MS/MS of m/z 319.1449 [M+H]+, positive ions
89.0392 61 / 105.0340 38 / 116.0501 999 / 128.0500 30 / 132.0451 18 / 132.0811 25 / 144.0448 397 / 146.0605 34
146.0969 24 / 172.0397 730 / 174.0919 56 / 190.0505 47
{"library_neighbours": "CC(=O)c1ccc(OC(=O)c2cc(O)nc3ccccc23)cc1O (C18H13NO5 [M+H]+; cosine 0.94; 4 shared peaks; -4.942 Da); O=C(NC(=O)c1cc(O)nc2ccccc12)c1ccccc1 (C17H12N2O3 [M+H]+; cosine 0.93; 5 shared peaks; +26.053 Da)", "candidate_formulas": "C20H18N2O2 (+2.5 ppm), C11H25Cl2FN4O (-4.2 ppm), C13H15FN8O (+7.3 ppm); 44 CHNOPSFCl formulas within 10 ppm", "formula": "C20H18N2O2", "rdbe": "13", "groups": "amide; benzene ring", "smiles": "CC1CCc2ccccc2N1C(=O)c1coc(-c2ccccc2)n1", "instrument": "Bruker timsTOF Pro 2", "collision_energy": "40 eV", "ccs": "176.3"}
